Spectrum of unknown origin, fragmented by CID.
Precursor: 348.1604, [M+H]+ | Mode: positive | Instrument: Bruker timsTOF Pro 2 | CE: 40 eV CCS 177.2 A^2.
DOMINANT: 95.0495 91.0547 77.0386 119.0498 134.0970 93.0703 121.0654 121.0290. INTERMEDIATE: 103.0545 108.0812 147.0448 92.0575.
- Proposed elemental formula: C22H21NO3
- SMILES: Cc1ccccc1NC(=O)c1ccccc1OCCOc1ccccc1
